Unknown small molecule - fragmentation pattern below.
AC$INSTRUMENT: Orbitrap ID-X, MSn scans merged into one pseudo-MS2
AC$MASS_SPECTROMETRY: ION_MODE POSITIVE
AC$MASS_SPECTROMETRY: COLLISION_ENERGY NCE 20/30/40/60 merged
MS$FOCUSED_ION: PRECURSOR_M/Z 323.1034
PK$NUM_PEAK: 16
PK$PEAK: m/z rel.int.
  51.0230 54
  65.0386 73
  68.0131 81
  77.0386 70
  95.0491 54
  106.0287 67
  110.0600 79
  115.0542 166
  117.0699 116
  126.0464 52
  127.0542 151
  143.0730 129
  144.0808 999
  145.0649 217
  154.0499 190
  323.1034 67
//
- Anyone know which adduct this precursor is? [M+H]+
- What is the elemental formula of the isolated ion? C18H15N2O4+
- Label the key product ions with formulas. 154.0499 C7H8NO3+, 144.0808 C10H10N+, 143.0730 C10H9N+, 127.0542 C10H7+, 110.0600 C6H8NO+, 106.0287 C6H4NO+, 77.0386 C6H5+, 65.0386 C5H5+
- So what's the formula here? C18H14N2O4
- Inferred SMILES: O=C(Nc1cc(O)cc(C(=O)O)c1)Nc1ccc2ccccc2c1
- Library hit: FzM1.8
